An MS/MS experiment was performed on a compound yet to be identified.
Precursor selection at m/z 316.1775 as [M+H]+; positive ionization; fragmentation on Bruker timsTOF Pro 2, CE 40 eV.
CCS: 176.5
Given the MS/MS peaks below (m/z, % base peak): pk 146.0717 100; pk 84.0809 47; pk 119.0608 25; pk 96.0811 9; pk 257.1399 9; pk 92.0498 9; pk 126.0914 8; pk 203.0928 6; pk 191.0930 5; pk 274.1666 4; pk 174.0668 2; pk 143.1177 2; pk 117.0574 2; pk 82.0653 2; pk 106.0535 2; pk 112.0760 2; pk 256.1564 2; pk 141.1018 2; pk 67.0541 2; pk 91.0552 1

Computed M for [M+H]+: 316.1775 - 1.0073 = 315.1702
Formula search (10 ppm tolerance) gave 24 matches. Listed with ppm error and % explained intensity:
C16H21N5O2 +2.2 ppm, 100%
C14H26N3O3P -3.0 ppm, 57%
C11H22ClN9 +4.9 ppm, 58%
C11H19F2N9 -9.3 ppm, 91%
C14H20F3N5 +10.0 ppm, 99%
Result: C16H21N5O2 explains the most MS/MS signal at +2.2 ppm, RDBE 9.
Assigned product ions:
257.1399 C14H17N4O+, loss of C2H5NO
146.0717 C8H8N3+, loss of C8H14N2O2
119.0608 C7H7N2+, loss of C9H15N3O2
96.0811 C6H10N+, loss of C10H12N4O2
84.0809 C5H10N+, loss of C11H12N4O2; tetrahydropyridinium (piperidine type)
Here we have N-(1-{2-[4-(1H-pyrrol-1-yl)-1H-pyrazol-1-yl]acetyl}piperidin-3-yl)acetamide, C16H21N5O2, whose SMILES is O=C(Cn1cc(-n2cccc2)cn1)N1CCCC(NC(C)=O)C1.
